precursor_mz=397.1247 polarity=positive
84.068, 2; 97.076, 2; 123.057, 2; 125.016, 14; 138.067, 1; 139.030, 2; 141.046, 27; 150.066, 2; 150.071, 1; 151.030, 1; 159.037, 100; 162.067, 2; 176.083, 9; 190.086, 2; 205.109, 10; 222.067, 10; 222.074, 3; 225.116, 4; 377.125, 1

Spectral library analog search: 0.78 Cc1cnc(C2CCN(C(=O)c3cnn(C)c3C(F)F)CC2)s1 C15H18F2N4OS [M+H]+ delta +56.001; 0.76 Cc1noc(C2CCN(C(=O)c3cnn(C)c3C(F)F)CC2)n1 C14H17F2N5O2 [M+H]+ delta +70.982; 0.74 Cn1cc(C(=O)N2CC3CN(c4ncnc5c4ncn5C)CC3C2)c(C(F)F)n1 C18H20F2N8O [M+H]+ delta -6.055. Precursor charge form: [M+H]+. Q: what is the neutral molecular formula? C18H19ClF2N4O2. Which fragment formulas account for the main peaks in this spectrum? 159.037 C6H5F2N2O+. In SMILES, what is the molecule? Cn1cc(C(=O)N2CCN(C(=O)Cc3ccc(Cl)cc3)CC2)c(C(F)F)n1. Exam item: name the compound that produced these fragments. 2-(4-chlorophenyl)-1-{4-[3-(difluoromethyl)-1-methyl-1H-pyrazole-4-carbonyl]piperazin-1-yl}ethan-1-one. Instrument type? Bruker timsTOF Pro 2. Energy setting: 40 eV. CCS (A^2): 186.7.
